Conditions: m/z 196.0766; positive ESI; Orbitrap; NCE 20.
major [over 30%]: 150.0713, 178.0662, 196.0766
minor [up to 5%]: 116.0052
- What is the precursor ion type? [M+H]+
- exact_mass_neutral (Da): 195.0696
- Which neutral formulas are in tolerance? C10H10FNO2 (-1.2 ppm), C5H11ClFN5 (+3.2 ppm), C13H9NO (+4.7 ppm)
- Provide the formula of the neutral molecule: C10H10FNO2
- Assign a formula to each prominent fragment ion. 178.0662 C10H9FNO+; 150.0713 C9H9FN+
- Neutral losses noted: H2O (water) to 178.0662; CH2O2 (formic acid (or H2O + CO)) to 150.0713
- Name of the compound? 6-fluoro-1,2,3,4-tetrahydroquinoline-3-carboxylic acid
- SMILES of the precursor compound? O=C(O)C1CNc2ccc(F)cc2C1
